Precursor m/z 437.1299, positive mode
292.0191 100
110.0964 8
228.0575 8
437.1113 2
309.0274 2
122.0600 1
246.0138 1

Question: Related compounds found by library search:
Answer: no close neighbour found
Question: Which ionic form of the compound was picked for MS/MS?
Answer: [M+H]+
Question: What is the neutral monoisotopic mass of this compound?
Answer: 436.1224
Question: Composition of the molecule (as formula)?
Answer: C21H25ClN2O4S
Question: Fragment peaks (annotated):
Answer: 292.0191 C14H11ClNO2S+, 228.0575 C14H11ClN+, 110.0964 C7H12N+
Question: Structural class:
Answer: Lipids and lipid-like molecules > Fatty Acyls > Fatty acids and conjugates
Question: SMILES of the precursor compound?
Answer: C(CCCC(=O)O)CCNC1c2ccccc2N(C)S(=O)(=O)c2cc(Cl)ccc21
Question: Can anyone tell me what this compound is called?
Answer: Tianeptine
Question: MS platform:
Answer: Orbitrap ID-X
Question: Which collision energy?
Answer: NCE 30%
